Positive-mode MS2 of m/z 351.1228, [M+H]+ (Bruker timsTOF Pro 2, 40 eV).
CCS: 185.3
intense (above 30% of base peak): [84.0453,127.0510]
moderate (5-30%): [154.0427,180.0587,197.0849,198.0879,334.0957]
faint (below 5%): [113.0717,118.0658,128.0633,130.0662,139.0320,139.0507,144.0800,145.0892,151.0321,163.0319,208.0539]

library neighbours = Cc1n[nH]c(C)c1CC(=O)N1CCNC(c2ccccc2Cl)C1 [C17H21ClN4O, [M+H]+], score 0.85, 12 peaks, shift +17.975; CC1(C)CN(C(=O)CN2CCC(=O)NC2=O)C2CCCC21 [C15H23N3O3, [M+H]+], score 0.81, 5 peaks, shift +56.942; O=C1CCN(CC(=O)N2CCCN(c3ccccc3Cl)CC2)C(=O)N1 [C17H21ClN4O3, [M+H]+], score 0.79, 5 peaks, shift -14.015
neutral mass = 350.1146
candidate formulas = C16H19ClN4O3 (+2.7 ppm), C14H21ClF2N4S (+3.3 ppm), C11H16F6N4O2 (-6.3 ppm), C10H17F2N8O2P (-7.1 ppm); 101 CHNOPSFCl formulas within 10 ppm
formula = C16H19ClN4O3
precursor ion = C16H20ClN4O3+
fragments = 154.0427 C8H9ClN+, 127.0510 C5H7N2O2+, 84.0453 C4H6NO+
name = 1-{2-[2-(3-chlorophenyl)piperazin-1-yl]-2-oxoethyl}-1,3-diazinane-2,4-dione
smiles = O=C1CCN(CC(=O)N2CCNCC2c2cccc(Cl)c2)C(=O)N1
